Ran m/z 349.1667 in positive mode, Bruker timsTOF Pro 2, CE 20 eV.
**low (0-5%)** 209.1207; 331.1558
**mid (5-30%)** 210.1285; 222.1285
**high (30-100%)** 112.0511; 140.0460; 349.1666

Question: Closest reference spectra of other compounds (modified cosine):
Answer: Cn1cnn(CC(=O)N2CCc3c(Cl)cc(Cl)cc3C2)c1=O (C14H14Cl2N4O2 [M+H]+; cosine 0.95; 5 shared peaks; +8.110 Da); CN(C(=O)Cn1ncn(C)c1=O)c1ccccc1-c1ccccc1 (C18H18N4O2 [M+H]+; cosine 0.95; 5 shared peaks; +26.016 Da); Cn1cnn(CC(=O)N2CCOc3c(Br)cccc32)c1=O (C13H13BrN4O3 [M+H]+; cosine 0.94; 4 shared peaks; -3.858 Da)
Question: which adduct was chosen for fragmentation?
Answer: [M+H]+
Question: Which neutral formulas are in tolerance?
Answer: C16H29Cl2F3 (-1.2 ppm), C20H20N4O2 (+2.3 ppm), C15H21ClN8 (+4.7 ppm), C13H25FN6S2 (+8.1 ppm); 61 CHNOPSFCl formulas within 10 ppm
Question: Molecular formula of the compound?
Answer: C20H20N4O2
Question: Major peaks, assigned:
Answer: 222.1285 C16H16N+; 140.0460 C5H6N3O2+; 112.0511 C4H6N3O+
Question: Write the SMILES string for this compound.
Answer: Cn1cnn(CC(=O)N2CCCc3cc(-c4ccccc4)ccc32)c1=O
Question: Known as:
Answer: 4-methyl-1-[2-oxo-2-(6-phenyl-1,2,3,4-tetrahydroquinolin-1-yl)ethyl]-4,5-dihydro-1H-1,2,4-triazol-5-one
